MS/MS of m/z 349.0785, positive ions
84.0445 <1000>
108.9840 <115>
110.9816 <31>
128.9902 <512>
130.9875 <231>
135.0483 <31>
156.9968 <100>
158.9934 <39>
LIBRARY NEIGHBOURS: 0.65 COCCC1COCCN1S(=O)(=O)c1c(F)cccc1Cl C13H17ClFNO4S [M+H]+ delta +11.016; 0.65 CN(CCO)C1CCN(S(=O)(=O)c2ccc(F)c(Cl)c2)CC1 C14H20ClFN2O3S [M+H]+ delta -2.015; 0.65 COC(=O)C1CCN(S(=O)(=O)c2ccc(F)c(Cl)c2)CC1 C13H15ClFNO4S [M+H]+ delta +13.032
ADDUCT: [M+H]+
NEUTRAL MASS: 348.0711
FORMULA: C14H18ClFN2O3S
FRAGMENTS: 128.9902 C6H3ClF+; 108.9840 C6H2Cl+; 84.0445 C4H6NO+
SMILES: CC(C)(C)N1CC(NS(=O)(=O)c2cc(F)ccc2Cl)CC1=O
INSTRUMENT: Bruker timsTOF Pro 2
COLLISION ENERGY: 60 eV
CCS: 173.1
